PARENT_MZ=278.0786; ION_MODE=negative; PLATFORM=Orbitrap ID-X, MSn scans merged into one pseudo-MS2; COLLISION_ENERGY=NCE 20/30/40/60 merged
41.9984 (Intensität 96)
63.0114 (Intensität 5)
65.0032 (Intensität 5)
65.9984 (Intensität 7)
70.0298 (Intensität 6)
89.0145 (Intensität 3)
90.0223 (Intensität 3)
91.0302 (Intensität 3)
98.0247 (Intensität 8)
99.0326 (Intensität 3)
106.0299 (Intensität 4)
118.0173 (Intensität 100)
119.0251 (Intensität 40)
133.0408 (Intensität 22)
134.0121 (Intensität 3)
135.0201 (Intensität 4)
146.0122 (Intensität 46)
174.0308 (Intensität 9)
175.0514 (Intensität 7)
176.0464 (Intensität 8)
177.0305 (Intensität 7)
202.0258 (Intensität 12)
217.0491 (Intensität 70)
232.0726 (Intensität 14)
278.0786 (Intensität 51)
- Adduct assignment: [M-H]-
- Predicted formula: C12H13N3O5
- Groups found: carboxylic acid, amide, alcohol, pyridine
- Which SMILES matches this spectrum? c1(C(=O)NCC(C)(O)C(=O)O)cnc2onc(C)c2c1
